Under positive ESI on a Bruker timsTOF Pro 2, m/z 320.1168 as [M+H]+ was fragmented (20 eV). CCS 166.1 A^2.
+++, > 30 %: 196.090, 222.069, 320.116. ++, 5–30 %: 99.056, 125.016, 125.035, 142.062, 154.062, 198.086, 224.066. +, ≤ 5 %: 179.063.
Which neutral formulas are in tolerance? C12H19FN3O4P (-0.6 ppm), C16H18ClN3O2 (+2.4 ppm), C14H17N5O2S (-2.4 ppm), C11H19Cl2N7 (+5.1 ppm), C12H22N3O3PS (-7.6 ppm); 54 CHNOPSFCl formulas within 10 ppm
Elemental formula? C16H18ClN3O2
Signature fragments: 125.016 = chlorobenzyl
Identify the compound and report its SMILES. Cc1cc(NC(=O)N2CCCC2Cc2ccccc2Cl)no1
